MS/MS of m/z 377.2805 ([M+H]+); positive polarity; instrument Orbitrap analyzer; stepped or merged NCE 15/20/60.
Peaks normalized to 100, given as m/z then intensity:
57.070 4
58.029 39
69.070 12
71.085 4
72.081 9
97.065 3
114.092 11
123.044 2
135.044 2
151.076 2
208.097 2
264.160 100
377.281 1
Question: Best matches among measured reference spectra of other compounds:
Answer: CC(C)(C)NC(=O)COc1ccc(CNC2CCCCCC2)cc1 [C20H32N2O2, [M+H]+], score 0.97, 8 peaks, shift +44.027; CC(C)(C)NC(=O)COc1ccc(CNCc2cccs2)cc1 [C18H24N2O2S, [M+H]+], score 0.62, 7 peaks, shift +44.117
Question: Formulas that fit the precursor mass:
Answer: C19H37FN2O4 (-1.4 ppm), C22H36N2O3 (+1.7 ppm), C21H41ClO3 (-3.2 ppm); 9 CHNOPSFCl formulas within 5 ppm
Question: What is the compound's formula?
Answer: C22H36N2O3
Question: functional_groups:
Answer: amide, secondary amine, benzene ring
Question: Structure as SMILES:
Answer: CCOc1cc(CNC2CCC(C)CC2)ccc1OCC(=O)NC(C)(C)C
Question: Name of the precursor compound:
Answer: N-tert-butyl-2-(2-ethoxy-4-{[(4-methylcyclohexyl)amino]methyl}phenoxy)acetamide
